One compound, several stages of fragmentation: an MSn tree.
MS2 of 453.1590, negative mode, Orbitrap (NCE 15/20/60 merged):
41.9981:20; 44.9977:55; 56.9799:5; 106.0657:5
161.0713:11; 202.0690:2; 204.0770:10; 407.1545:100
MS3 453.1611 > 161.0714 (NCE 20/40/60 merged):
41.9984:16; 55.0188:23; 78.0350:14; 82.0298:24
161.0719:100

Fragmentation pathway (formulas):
C23H25N4O4S- -(C14H16N2O3S)-> C9H9N2O-
Q: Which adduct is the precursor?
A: [M+HCOO]-
Q: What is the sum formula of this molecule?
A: C22H24N4O2S
Q: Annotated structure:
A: c1(-c2nc(C(=O)NCCC(=O)NCc3cccnc3)cs2)ccc(C(C)C)cc1
